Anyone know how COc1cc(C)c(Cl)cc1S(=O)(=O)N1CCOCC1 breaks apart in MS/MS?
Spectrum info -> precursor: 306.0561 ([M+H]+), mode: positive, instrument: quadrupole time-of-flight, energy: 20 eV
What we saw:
86.0602 205, 91.0544 62, 119.0495 29, 125.0155 57, 127.0313 117, 150.0222 56, 155.0263 105, 171.0211 138, 218.9885 999, 306.0564 393
Collision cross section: 161.3
